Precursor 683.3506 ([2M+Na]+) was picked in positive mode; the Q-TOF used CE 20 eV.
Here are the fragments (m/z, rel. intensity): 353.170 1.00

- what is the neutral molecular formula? C16H22N6O2
- Annotated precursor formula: C32H44N12NaO4+
